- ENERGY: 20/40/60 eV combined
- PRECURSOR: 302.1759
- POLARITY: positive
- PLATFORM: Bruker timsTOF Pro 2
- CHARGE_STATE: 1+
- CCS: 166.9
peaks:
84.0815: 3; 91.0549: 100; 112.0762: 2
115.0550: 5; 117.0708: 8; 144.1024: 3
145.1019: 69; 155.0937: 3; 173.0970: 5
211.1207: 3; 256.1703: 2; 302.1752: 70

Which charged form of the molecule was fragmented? [M+H]+. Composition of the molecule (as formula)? C18H23NO3. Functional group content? carboxylic acid, amide, benzene ring, pyrrolidine. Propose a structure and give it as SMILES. CC1(C(=O)O)CCN(C(=O)C2(Cc3ccccc3)CCC2)C1. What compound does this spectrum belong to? 1-(1-benzylcyclobutanecarbonyl)-3-methylpyrrolidine-3-carboxylic acid.
